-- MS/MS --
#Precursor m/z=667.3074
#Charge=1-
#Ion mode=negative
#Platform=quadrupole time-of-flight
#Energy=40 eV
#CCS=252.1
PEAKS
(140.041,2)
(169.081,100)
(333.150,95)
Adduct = [2M-H]-
Formula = C15H22N6OS
Fragments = 333.150 C15H21N6OS-, 169.081 C8H13N2S-
Smiles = CCCc1nc(NC(=O)NCc2nnc3n2CCC3)sc1CC
Name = 3-(5-ethyl-4-propyl-1,3-thiazol-2-yl)-1-({5H,6H,7H-pyrrolo[2,1-c][1,2,4]triazol-3-yl}methyl)urea
